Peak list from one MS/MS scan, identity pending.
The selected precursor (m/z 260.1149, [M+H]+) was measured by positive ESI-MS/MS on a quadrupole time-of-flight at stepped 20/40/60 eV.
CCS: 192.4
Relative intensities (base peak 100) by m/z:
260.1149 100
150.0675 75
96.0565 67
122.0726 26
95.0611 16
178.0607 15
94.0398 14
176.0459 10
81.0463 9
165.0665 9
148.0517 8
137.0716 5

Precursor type [M+H]+; M(neutral) = 260.1149 - 1.0073 = 259.1076 Da.
Of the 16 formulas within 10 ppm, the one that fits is C12H13N5O2 (+2.7 ppm, RDBE 9).
So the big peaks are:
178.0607 C8H8N3O2+, loss of C4H6N2
150.0675 C7H8N3O+, loss of C5H6N2O
122.0726 C6H8N3+, loss of C6H6N2O2
96.0565 C4H6N3+, loss of C8H8N2O2
95.0611 C5H7N2+, loss of C7H7N3O2
Substructures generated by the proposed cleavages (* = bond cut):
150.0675 *C1CC(=O)N(c2cn[nH]c2)C1
96.0565 *CN(*)c1cn[nH]c1
Top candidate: 4-(3-cyclopropyl-1,2,4-oxadiazol-5-yl)-1-(1H-pyrazol-4-yl)pyrrolidin-2-one, C12H13N5O2, SMILES O=C1CC(c2nc(C3CC3)no2)CN1c1cn[nH]c1
